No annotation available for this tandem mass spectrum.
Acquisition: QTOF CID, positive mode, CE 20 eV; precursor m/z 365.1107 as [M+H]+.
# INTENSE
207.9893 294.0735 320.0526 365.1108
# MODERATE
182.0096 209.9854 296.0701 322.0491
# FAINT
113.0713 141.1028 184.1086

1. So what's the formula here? C16H20N4O2S2
2. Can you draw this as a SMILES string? CCNC(=O)N1CCC(NC(=O)c2sc(-c3ccsc3)nc2C)C1
